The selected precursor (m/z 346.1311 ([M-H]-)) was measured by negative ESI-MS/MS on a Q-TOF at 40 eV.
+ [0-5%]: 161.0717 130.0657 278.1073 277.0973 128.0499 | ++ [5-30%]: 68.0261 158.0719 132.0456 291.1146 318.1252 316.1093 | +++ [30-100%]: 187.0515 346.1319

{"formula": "C19H17N5O2", "fragments": "318.1252 C19H16N3O2-, 316.1093 C19H14N3O2-, 187.0515 C10H7N2O2-, 161.0717 C9H9N2O-, 158.0719 C9H8N3-, 132.0456 C8H6NO-, 130.0657 C9H8N-, 68.0261 C2H2N3-", "smiles": "O=C(Nc1ccc2c(c1)C(=O)NCC2)c1ccc(Cn2cncn2)cc1"}
